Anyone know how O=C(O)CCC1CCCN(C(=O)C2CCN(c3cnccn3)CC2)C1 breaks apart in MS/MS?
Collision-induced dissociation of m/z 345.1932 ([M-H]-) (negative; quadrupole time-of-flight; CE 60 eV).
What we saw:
93.0342 31 C6H5O-
93.0479 26
94.0410 999 C4H4N3-
108.0574 70 C5H6N3-
118.0376 25
120.0551 58 C6H6N3-
135.0679 46
136.0885 32 C7H10N3-
156.1039 168 C8H14NO2-
160.0894 40 C9H10N3-
192.1396 84 C12H18NO-
CCS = 196.2
